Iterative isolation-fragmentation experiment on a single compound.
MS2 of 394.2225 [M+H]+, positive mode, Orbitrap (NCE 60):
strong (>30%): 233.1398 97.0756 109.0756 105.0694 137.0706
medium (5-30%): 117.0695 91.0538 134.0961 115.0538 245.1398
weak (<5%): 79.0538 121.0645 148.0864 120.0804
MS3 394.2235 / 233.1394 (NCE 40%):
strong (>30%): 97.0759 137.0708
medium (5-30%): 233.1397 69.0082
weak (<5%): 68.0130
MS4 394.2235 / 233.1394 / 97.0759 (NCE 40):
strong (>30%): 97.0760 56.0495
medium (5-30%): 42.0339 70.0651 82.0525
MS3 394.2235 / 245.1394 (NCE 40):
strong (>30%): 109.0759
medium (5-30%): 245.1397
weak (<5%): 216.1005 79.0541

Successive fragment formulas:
C22H28N5O2+, minus C10H11NO gives C12H17N4O+, minus C7H8N2O gives C5H9N2+
C22H28N5O2+, minus C9H11NO gives C13H17N4O+
formula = C22H27N5O2
smiles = CCCc1cc(=O)n(CC(=O)NCCc2ccccc2)c(-n2nc(C)cc2C)n1
